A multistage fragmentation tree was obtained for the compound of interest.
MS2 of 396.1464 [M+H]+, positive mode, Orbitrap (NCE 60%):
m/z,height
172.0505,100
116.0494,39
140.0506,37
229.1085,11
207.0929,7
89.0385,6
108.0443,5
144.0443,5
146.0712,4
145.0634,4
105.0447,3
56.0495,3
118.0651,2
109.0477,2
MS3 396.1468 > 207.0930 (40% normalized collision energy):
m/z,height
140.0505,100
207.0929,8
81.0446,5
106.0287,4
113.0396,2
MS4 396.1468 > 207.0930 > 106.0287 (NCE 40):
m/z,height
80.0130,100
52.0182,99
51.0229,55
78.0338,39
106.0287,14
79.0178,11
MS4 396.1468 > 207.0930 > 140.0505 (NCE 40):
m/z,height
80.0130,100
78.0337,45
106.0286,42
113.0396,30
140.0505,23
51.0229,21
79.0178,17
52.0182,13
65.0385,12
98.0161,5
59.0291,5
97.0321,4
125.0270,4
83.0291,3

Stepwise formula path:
C20H19FN5O3+ -(C9H7N3O2)-> C11H12FN2O+ -(C4H5N)-> C7H7FNO+
Q: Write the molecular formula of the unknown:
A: C20H18FN5O3
Q: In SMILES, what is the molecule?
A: c1cc(OC)c(F)cc1C1=NOC(CNC(=O)c2cn[nH]c2-c2ccncc2)C1
